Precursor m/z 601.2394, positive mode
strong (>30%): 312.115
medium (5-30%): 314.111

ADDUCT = [2M+Na]+
FORMULA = C15H19N3OS
PRECURSOR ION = C30H38N6NaO2S2+
INSTRUMENT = Bruker timsTOF Pro 2
COLLISION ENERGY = 20 eV
CCS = 247.2
